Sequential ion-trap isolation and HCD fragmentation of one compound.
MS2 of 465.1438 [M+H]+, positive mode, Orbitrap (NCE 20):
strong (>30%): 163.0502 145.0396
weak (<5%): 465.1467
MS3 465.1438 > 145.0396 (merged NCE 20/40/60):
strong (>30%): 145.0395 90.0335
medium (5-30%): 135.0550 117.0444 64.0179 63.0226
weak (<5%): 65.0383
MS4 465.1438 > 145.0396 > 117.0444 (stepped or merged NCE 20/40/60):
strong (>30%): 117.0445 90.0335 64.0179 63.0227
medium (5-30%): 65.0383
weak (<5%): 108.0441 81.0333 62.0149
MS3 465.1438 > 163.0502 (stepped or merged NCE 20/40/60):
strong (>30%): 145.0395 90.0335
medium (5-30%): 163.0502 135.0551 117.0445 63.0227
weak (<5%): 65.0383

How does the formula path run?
C23H22ClN6O3+ -(C15H17ClN4O2)-> C8H5N2O+ -(CO)-> C7H5N2+
C23H22ClN6O3+ -(C15H15ClN4O)-> C8H7N2O2+
Neutral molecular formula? C23H21ClN6O3. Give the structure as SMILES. COCCOc1nc(-c2ccc(Cl)nc2)nc2c1CN(C(=O)c1ncn3ccccc13)CC2. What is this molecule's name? THPP-1.
